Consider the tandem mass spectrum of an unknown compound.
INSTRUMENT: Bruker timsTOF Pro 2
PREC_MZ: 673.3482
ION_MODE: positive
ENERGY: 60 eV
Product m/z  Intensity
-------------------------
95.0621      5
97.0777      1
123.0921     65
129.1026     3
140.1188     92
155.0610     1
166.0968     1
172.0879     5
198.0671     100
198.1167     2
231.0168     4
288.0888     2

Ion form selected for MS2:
[2M+H]+
Which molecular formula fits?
C18H20N6O
Give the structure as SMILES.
Cc1cc(CC(C)NC(=O)Nc2ccc(-c3ccccc3)nn2)n[nH]1
Q: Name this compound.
3-[1-(5-methyl-1H-pyrazol-3-yl)propan-2-yl]-1-(6-phenylpyridazin-3-yl)urea
